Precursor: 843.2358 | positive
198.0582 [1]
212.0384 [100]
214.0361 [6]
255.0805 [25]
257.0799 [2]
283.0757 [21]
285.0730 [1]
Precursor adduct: [2M+H]+
Based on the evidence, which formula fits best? C19H23N3O4S2
Key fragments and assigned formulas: 212.0384 C9H10NO3S+
What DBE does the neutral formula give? 10
What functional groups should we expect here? amide, sulfonamide, thioether, benzene ring
Canonical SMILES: CSc1ccccc1NC(=O)CN(C)C(=O)c1cccc(S(=O)(=O)N(C)C)c1
Instrument: Bruker timsTOF Pro 2
Collision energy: 60 eV
CCS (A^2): 282.3
